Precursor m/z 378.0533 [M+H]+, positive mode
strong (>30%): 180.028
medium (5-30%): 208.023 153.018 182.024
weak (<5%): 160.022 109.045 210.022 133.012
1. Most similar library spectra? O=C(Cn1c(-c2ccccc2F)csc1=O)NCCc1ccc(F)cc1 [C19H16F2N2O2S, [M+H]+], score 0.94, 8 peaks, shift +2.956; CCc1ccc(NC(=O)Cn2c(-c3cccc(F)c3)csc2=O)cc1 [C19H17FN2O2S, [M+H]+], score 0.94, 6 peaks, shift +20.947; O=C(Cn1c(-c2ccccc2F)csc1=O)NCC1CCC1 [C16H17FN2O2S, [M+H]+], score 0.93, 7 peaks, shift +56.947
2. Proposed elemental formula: C14H11F4N3O3S
3. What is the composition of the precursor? C14H12F4N3O3S+
4. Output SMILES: O=C(Cn1c(-c2ccccc2F)csc1=O)NC(=O)NCC(F)(F)F
5. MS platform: Bruker timsTOF Pro 2
6. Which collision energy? 40 eV
7. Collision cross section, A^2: 175.6
